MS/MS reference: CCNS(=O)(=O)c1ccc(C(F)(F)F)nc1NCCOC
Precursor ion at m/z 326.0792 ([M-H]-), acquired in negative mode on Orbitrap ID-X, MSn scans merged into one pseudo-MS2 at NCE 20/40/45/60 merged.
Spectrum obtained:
mz	I	Ion
326.0788	100	C11H15F3N3O3S-
186.0283	31
64.9698	29	HO2S-
63.9621	12	O2S-
187.0487	11	C8H6F3N2-
200.0440	8
116.0255	6
146.0160	5
